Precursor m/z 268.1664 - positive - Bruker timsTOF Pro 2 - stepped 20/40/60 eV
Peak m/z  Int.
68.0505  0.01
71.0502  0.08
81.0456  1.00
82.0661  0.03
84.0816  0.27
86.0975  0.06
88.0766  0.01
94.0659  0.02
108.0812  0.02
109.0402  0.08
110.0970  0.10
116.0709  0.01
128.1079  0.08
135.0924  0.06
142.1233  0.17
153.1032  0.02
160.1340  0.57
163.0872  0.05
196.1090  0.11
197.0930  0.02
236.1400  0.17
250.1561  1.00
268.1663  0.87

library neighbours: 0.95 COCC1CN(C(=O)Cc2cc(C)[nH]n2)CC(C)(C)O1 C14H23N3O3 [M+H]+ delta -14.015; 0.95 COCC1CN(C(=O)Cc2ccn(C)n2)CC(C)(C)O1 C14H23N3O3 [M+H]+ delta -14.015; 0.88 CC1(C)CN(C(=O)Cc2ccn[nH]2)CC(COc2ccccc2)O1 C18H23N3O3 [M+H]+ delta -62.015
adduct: [M+H]+
candidate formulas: C10H22FN3O4 (-1.2 ppm), C13H21N3O3 (+3.1 ppm), C13H21F4N (-7.1 ppm); 11 CHNOPSFCl formulas within 10 ppm
formula: C13H21N3O3
precursor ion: C13H22N3O3+
fragments: 250.1561 C13H20N3O2+, 160.1340 C8H18NO2+, 142.1233 C8H16NO+, 84.0816 C5H10N+, 81.0456 C4H5N2+
smiles: COCC1CN(C(=O)Cc2ccn[nH]2)CC(C)(C)O1
